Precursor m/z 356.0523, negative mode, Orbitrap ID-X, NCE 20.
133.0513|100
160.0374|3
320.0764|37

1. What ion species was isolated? [M+Cl]-
2. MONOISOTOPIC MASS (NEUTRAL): 321.0837
3. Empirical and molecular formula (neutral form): C14H10F3N5O
4. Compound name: 3-{[1,2,4]TRIAZOLO[1,5-A]PYRIDIN-8-YL}-1-[3-(TRIFLUOROMETHYL)PHENYL]UREA
5. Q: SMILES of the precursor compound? O=C(Nc1cccc(C(F)(F)F)c1)Nc1cccn2ncnc12
